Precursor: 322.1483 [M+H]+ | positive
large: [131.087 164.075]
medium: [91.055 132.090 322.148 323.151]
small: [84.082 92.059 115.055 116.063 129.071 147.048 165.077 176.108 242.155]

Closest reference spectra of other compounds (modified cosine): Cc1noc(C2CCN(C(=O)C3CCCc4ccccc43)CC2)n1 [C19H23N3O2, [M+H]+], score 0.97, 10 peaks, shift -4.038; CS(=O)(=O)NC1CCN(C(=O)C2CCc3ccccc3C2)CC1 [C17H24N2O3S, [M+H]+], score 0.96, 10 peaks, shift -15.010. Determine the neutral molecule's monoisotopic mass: 321.1399. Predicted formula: C17H23NO3S. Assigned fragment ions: 164.075 C6H14NO2S+; 131.087 C10H11+; 91.055 C7H7+. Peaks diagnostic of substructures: 91.055 = benzyl/tropylium. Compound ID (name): N-{[1-(methanesulfonylmethyl)cyclopropyl]methyl}-1,2,3,4-tetrahydronaphthalene-1-carboxamide. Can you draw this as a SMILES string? CS(=O)(=O)CC1(CNC(=O)C2CCCc3ccccc32)CC1. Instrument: Bruker timsTOF Pro 2. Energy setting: stepped 20/40/60 eV. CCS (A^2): 170.7.
